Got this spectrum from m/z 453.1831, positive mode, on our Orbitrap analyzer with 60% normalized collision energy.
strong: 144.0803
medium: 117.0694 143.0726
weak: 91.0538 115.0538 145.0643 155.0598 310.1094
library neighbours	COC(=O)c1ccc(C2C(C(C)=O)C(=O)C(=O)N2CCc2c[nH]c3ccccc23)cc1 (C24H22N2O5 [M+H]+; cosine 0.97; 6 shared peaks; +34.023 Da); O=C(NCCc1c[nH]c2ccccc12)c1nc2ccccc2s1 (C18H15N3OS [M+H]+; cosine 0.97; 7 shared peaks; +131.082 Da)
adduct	[M+H]+
neutral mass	452.1761
formula	C26H21FN6O
precursor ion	C26H22FN6O+
fragments	310.1094 C16H13FN5O+; 144.0803 C10H10N+
class	Organoheterocyclic compounds > Azoles > Pyrazoles
groups	benzene ring, pyridine, indole, pyrazole, aryl fluoride
smiles	CCc1nn2c(nnc3c(=O)n(CCc4c[nH]c5ccccc45)ccc32)c1-c1ccc(F)cc1
